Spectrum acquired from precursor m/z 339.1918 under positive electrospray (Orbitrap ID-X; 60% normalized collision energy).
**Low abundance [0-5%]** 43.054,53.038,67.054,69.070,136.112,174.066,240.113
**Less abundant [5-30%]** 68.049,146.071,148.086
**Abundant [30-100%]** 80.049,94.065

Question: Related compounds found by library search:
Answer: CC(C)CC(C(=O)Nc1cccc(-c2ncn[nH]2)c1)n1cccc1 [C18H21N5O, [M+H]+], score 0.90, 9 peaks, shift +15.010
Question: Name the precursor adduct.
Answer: [M+H]+
Question: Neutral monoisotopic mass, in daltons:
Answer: 338.1855
Question: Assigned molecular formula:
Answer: C18H22N6O
Question: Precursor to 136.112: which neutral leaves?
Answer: C9H9N5O
Question: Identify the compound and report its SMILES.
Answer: Cc1nnnn1-c1cccc(NC(=O)C(CC(C)C)n2cccc2)c1
